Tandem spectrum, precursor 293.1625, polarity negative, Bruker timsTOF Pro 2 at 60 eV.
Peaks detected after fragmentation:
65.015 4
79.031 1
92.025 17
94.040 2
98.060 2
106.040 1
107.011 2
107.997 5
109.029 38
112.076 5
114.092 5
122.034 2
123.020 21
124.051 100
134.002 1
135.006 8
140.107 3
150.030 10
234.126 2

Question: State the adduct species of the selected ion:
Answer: [M-H]-
Question: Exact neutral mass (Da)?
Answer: 294.1692
Question: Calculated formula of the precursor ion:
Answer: C14H21N4O3-
Question: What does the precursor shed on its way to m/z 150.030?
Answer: C8H17NO
Question: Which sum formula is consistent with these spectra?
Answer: C14H22N4O3
Question: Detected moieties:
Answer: alcohol, methoxy, urea, pyrimidine
Question: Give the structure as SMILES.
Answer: COc1nccc(NC(=O)N2CCC(O)CC(C)(C)C2)n1
